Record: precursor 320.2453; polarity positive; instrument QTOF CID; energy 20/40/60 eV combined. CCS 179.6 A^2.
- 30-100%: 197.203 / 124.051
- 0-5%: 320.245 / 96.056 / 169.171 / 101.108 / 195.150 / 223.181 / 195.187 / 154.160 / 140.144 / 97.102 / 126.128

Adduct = [M+H]+
Fragments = 197.203 C12H25N2+, 124.051 C5H6N3O+, 96.056 C4H6N3+
Formula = C17H29N5O
Rdbe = 6
Smiles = N(C(=O)N1CCCN(CC2CCCCC2)CC1)c1ccn(C)n1
